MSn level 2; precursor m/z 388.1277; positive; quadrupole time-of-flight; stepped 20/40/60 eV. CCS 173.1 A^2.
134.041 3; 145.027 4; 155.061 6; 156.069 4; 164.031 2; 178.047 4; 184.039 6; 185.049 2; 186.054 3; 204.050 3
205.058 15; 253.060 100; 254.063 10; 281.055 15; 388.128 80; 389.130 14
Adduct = [M+H]+
Candidate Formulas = C21H20F2NO2P (+1.2 ppm), C10H17F4N9OS (-2.2 ppm), C20H16F3N3O2 (+2.5 ppm); 131 CHNOPSFCl formulas within 10 ppm
Formula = C20H16F3N3O2
Name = N,6-dimethyl-4-oxo-N-phenyl-1-[2-(trifluoromethyl)phenyl]-1,4-dihydropyridazine-3-carboxamide
Smiles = Cc1cc(=O)c(C(=O)N(C)c2ccccc2)nn1-c1ccccc1C(F)(F)F
